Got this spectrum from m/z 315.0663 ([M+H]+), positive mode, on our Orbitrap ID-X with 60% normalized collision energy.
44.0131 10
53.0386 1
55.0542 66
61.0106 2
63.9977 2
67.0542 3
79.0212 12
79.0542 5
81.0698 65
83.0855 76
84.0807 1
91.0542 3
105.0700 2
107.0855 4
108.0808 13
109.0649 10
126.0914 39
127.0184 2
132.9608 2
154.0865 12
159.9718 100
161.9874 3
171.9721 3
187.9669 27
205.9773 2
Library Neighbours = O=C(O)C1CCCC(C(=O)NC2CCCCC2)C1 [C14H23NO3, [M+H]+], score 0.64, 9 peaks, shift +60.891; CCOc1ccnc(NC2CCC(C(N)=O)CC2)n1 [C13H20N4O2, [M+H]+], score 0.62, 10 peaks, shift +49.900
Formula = C14H16Cl2N2O2
Fragments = 187.9669 C7H4Cl2NO+, 159.9718 C6H4Cl2N+, 154.0865 C8H12NO2+, 126.0914 C7H12NO+, 108.0808 C7H10N+, 83.0855 C6H11+, 81.0698 C6H9+, 55.0542 C4H7+
Name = Lu AF21934
Smiles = NC(=O)C1CCCCC1C(=O)Nc1ccc(Cl)c(Cl)c1
